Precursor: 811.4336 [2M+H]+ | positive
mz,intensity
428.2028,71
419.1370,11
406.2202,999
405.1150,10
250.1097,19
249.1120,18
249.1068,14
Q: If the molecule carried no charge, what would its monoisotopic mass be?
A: 405.2125
Q: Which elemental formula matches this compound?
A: C18H27N7O4
Q: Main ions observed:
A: 406.2202 C18H28N7O4+
Q: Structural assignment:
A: CCOC(=O)C1CCN(C(=O)CN(C)C(=O)C2=C(C)N(C)c3nnnn3C2)CC1
Q: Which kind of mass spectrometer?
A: Bruker timsTOF Pro 2
Q: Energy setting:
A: 20 eV
Q: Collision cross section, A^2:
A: 269.1
